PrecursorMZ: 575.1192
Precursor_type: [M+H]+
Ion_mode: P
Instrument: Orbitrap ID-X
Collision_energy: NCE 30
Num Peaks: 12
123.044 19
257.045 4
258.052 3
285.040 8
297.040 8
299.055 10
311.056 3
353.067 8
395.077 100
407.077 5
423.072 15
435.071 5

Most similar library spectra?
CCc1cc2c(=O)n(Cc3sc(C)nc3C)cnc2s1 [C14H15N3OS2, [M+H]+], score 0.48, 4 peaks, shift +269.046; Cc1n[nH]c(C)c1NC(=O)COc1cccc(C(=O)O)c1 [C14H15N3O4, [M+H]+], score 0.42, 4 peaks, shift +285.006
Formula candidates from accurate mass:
C30H22O12 (+1.4 ppm), C23H23Cl2F3N6O4 (+1.6 ppm), C18H28ClF4N2O10P (+2.3 ppm), C28H25Cl2F5O3 (+3.2 ppm), C12H25Cl2F5N8O8 (+4.6 ppm); 442 CHNOPSFCl formulas within 5 ppm
MolecularFormula:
C30H22O12
From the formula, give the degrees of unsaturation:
20
Structure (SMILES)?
O=C1Oc2cc(O)c3c(c2C12c1c(O)cc(O)cc1OC2c1ccc(O)c(O)c1)OC(c1ccc(O)c(O)c1)C(O)C3
Which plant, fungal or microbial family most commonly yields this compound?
Pinaceae
